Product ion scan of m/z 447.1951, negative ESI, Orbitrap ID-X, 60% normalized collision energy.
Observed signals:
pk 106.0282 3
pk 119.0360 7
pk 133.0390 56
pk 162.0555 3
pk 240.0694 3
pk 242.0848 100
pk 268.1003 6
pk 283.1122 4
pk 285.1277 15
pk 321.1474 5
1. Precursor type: [M-H]-
2. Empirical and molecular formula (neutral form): C24H25FN6O2
3. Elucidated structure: CC(C)Oc1ccc(C(=O)NCCn2ncc3c(NCc4ccc(F)cc4)ncnc32)cc1
